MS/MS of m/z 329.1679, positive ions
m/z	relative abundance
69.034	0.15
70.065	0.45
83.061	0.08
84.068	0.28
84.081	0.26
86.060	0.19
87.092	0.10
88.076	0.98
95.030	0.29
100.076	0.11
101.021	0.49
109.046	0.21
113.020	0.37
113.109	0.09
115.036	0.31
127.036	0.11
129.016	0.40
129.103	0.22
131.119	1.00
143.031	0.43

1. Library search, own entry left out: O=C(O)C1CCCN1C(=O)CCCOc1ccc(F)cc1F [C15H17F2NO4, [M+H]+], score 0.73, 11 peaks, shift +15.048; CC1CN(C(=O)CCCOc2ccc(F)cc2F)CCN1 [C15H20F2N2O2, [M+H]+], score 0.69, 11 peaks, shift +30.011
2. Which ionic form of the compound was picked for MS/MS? [M+H]+
3. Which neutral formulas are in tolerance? C16H22F2N2O3 (+2.4 ppm), C14H19F3N6 (-5.2 ppm), C9H25N6O5P (-5.4 ppm); 42 CHNOPSFCl formulas within 10 ppm
4. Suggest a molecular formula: C16H22F2N2O3
5. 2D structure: c1(OCCCC(=O)N2CCN(CCO)CC2)ccc(F)cc1F
6. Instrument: Bruker timsTOF Pro 2
7. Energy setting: 60 eV
8. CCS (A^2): 173.6
